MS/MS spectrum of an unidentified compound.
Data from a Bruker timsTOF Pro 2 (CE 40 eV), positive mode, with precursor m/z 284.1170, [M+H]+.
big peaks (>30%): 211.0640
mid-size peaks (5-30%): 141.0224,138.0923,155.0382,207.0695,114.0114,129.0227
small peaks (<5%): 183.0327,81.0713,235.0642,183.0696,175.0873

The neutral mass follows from [M+H]+ as 284.1170 - 1.0073 = 283.1097 Da.
Mass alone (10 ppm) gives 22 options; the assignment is C13H18ClN3O2, error +3.4 ppm, RDBE 6.
Working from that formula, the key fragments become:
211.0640 C10H12ClN2O+, loss of C3H7NO
207.0695 C11H12ClN2+, loss of C2H7NO2
155.0382 C7H8ClN2+, loss of C6H11NO2
141.0224 C6H6ClN2+, loss of C7H13NO2
138.0923 C8H12NO+, loss of C5H7ClN2O
129.0227 C5H6ClN2+, loss of C8H13NO2
114.0114 C5H5ClN+, loss of C8H14N2O2
Substructure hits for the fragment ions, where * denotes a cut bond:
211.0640 *C1(O)CCCN(c2ccncc2Cl)C1
207.0695 *CC1(*)CCCN(c2ccncc2Cl)C1
129.0227 *N(*)c1ccncc1Cl
114.0114 *c1ccncc1Cl
The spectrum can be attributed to 2-[1-(3-chloropyridin-4-yl)-3-hydroxypiperidin-3-yl]-N-methylacetamide, C13H18ClN3O2, CNC(=O)CC1(O)CCCN(c2ccncc2Cl)C1.
